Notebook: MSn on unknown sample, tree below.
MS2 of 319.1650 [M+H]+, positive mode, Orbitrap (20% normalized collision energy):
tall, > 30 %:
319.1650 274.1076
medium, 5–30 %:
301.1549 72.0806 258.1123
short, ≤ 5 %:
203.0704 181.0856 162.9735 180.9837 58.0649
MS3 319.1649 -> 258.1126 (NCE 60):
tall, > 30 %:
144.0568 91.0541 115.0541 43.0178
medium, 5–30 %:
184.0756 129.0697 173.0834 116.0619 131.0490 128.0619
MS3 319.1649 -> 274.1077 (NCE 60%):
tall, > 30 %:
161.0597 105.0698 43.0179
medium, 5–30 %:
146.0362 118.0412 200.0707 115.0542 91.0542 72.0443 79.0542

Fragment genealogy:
C17H23N2O4+ -(C2H7NO)-> C15H16NO3+
C17H23N2O4+ -(C2H7N)-> C15H16NO4+
Formula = C17H22N2O4
Smiles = COc1ccccc1C1C(C(C)=O)=C(O)C(=O)N1CCN(C)C
